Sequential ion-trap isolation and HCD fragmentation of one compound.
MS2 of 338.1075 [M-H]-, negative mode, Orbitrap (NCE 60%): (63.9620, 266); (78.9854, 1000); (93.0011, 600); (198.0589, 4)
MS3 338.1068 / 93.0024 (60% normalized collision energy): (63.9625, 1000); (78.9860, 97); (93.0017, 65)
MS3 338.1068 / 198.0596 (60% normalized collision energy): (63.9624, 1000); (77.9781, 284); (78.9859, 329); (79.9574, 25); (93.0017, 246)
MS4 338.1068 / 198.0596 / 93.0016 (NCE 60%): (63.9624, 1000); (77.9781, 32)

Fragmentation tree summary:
C16H20NO5S-, minus C14H15NO3 gives C2H5O2S-
C16H20NO5S-, minus C7H8O3 gives C9H12NO2S-, minus C7H7N gives C2H5O2S-
{"formula": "C16H21NO5S", "smiles": "N(C(=O)C1(C(=O)O)CCCC1)c1ccc(CCS(C)(=O)=O)cc1"}
